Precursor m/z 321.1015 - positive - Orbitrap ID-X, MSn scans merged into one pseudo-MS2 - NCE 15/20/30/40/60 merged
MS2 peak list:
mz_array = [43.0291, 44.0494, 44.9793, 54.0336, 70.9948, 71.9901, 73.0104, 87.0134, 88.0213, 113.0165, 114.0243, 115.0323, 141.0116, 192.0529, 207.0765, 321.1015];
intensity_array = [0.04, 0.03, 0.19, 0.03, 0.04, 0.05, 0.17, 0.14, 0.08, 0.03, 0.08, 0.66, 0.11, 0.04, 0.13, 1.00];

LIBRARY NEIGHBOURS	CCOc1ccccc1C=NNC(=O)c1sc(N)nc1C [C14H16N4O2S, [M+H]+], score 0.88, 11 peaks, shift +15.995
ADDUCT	[M+H]+
FORMULA	C14H16N4O3S
PRECURSOR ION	C14H17N4O3S+
FRAGMENTS	207.0765 C10H11N2O3+, 141.0116 C5H5N2OS+, 115.0323 C4H7N2S+
GROUPS	amide, methoxy, benzene ring, thiazole
SMILES	c1(N)nc(C)c(C(=O)NN=Cc2cccc(OC)c2OC)s1
